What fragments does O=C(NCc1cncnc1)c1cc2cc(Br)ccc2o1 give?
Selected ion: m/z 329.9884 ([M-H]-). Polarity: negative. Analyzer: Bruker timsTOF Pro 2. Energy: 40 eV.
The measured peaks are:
S, >30%: 78.9194 [Br-], 194.9443 [C8H4BrO-]
M, 5-30%: 79.0304 [C4H3N2-]
